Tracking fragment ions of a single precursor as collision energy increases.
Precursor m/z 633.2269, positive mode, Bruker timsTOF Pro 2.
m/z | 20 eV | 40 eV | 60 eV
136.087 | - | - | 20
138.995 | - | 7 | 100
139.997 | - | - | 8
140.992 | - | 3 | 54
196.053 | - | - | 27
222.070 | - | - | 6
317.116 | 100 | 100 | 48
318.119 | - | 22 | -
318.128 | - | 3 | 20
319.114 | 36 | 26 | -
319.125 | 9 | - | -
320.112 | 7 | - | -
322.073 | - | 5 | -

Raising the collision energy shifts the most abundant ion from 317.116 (C16H18ClN4O+) to 138.995 (C7H4ClO+).
Name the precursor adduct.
[2M+H]+
Determine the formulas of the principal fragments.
317.116 C16H18ClN4O+; 196.053 C10H11ClNO+; 138.995 C7H4ClO+; 136.087 C7H10N3+
What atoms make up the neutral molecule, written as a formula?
C16H17ClN4O
Output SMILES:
O=C(c1ccccc1Cl)N1CCCN(c2cnccn2)CC1
